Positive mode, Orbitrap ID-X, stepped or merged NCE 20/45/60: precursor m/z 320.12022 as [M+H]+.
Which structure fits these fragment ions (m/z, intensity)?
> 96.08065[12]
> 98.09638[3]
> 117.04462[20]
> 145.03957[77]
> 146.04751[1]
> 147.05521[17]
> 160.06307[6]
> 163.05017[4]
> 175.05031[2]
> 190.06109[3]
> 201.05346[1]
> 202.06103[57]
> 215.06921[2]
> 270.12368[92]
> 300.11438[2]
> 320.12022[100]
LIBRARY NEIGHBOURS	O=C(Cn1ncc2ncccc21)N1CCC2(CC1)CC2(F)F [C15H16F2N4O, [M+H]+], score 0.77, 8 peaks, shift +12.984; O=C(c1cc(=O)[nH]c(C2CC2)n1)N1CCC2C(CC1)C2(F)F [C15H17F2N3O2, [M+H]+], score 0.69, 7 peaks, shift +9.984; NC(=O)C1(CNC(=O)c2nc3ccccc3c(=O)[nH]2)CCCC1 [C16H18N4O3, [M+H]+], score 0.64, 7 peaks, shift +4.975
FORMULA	C16H15F2N3O2
PRECURSOR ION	C16H16F2N3O2+
FRAGMENTS	270.12368 C15H16N3O2+; 202.06103 C10H8N3O2+; 145.03957 C8H5N2O+
SMILES	O=C(c1cc2ccncc2c(=O)[nH]1)N1CCC2(CC1)CC2(F)F
